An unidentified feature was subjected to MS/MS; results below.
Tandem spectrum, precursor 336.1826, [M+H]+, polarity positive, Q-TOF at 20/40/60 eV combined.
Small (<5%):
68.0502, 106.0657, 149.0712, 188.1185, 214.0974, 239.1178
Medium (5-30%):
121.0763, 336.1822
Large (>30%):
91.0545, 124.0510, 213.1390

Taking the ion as [M+H]+, the neutral mass is 336.1826 - 1.0073 = 335.1753 Da.
26 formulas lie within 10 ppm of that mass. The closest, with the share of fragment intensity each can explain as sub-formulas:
C16H22FN5O2 -1.3 ppm, 99%
C19H21N5O +2.1 ppm, 100%
C17H26N3O2P -2.8 ppm, 99%
C18H26ClN3O -3.3 ppm, 98%
C16H25N5OS -7.9 ppm, 99%
Chosen: C19H21N5O. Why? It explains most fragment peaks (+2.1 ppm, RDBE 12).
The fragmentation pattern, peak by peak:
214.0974 C12H12N3O+, loss of C7H10N2
213.1390 C14H17N2+, loss of C5H5N3O
188.1185 C11H14N3+, loss of C8H8N2O
124.0510 C5H6N3O+, loss of C14H16N2
121.0763 C7H9N2+, loss of C12H13N3O
91.0545 C7H7+, loss of C12H15N5O; benzyl/tropylium
Substructures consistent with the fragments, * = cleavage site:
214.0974 *c1c(C(=O)N(*)Cc2ccccc2)cnn1C
213.1390 *N(Cc1ccccc1)Cc1cccc(C)n1
124.0510 *C(=O)c1cnn(C)c1N
121.0763 *N(*)Cc1cccc(C)n1
Which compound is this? 5-amino-N-benzyl-1-methyl-N-[(6-methylpyridin-2-yl)methyl]-1H-pyrazole-4-carboxamide, C19H21N5O, SMILES Cc1cccc(CN(Cc2ccccc2)C(=O)c2cnn(C)c2N)n1.
